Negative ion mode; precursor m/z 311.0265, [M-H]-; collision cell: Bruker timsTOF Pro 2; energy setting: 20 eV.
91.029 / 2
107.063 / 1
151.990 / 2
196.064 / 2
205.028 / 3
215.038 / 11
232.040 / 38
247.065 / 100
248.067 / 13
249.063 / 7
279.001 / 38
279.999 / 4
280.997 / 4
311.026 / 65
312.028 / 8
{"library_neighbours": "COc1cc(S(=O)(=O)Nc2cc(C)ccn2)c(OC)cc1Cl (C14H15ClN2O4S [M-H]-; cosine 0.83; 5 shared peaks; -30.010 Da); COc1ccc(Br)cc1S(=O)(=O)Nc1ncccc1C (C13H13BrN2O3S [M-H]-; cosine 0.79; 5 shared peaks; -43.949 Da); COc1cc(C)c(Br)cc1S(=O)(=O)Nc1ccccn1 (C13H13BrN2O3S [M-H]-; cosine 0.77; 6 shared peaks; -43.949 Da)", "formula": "C13H13ClN2O3S", "fragments": "279.001 C12H8ClN2O2S-", "neutral_losses": "CH4O (methanol) to 279.001", "smiles": "COc1ccc(Cl)cc1S(=O)(=O)Nc1cc(C)ccn1"}
